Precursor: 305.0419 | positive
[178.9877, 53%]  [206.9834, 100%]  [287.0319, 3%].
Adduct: [M+H]+
Candidate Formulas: C11H8ClF3N4O (+2.5 ppm), C13H8F4O4 (-4.1 ppm), C9H4F4N6O2 (+4.7 ppm), C6H11ClF2N6O2S (+8.4 ppm), C14H9FN2O3S (+9.3 ppm); 77 CHNOPSFCl formulas within 10 ppm
Formula: C11H8ClF3N4O
Fragments: 206.9834 C8H3ClF3O+, 178.9877 C7H3ClF3+
Smiles: Cn1cnnc1NC(=O)c1cc(Cl)cc(C(F)(F)F)c1
Instrument: Bruker timsTOF Pro 2
Collision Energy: 40 eV
Ccs: 166.0
